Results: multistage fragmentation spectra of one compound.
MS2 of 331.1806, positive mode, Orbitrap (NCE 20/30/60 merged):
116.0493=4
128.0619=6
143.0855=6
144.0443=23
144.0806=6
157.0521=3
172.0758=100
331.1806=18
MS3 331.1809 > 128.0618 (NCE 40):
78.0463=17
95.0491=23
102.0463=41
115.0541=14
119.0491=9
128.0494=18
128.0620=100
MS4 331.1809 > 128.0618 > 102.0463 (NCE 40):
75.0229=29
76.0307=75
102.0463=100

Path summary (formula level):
C22H23N2O+ -(C12H15N2O)-> C10H8+ -(C2H2)-> C8H6+
Q: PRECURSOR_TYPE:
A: [M+H-H2O]+
Q: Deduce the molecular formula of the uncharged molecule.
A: C22H24N2O2
Q: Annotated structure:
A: C(=O)(NCC1(C(O)c2ccccc2)CC1)c1cn(CC)c2ccccc12
